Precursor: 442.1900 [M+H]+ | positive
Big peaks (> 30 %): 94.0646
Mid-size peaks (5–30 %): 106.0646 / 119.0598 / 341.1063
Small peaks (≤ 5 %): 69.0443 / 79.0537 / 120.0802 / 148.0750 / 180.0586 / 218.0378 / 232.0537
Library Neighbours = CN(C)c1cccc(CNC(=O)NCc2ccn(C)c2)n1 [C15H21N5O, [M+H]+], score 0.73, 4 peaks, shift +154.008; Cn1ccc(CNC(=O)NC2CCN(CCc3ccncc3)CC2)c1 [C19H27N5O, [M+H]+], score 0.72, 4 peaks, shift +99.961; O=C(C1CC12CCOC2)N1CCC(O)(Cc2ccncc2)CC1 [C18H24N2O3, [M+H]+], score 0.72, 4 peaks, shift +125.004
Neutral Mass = 441.1835
Candidate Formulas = C13H31Cl2F2N7O3 (-1.4 ppm), C22H27N5O3S (-1.7 ppm), C18H30ClF2N3O5 (-3.4 ppm); 78 CHNOPSFCl formulas within 5 ppm
Formula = C22H27N5O3S
Fragments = 341.1063 C17H17N4O2S+; 106.0646 C7H8N+; 94.0646 C6H8N+
Smiles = COc1ccc(-n2c(Cc3cccn3C)nnc2SCC(=O)NCC2CCCO2)cc1
Instrument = Orbitrap ID-X
Collision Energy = 60% (normalized)
